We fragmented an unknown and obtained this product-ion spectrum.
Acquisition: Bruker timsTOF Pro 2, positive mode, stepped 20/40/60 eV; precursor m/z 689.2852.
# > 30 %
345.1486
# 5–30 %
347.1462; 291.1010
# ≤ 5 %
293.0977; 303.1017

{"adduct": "[2M+H]+", "neutral_mass": "344.1404", "precursor_ion": "C36H43Cl2N8O2+", "fragments": "345.1486 C18H22ClN4O+; 291.1010 C14H16ClN4O+", "formula": "C18H21ClN4O", "rdbe": "10", "smiles": "C(C1CC1)N1CCN(c2cnn(-c3ccccc3)c(=O)c2Cl)CC1"}
